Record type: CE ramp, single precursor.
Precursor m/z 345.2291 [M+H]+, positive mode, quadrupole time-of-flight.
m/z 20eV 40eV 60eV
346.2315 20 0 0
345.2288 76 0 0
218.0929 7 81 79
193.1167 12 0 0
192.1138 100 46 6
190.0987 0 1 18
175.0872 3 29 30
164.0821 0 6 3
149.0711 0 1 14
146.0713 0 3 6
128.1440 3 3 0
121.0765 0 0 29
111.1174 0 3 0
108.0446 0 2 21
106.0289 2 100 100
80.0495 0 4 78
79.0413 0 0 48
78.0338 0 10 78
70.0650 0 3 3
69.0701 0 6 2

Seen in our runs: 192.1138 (C10H14N3O+) tops the low-energy scan, 106.0289 (C6H4NO+) tops the high-energy scan.
Which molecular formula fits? C19H28N4O2
Annotated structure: O=C(NCCC1CCCCC1)NC1CCN(C(=O)c2ccncc2)C1
